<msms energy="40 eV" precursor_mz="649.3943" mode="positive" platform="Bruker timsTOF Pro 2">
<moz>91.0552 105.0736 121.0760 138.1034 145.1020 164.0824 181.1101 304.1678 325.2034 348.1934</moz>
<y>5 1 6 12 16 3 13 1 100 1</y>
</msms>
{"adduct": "[2M+H]+", "neutral_mass": "324.1950", "formula": "C19H24N4O", "diagnostic_ions": "91.0552 = benzyl/tropylium", "groups": "urea; benzene ring; pyrazole", "smiles": "O=C(NC1CCc2[nH]ncc2C1)NC(c1ccccc1)C1CCC1"}
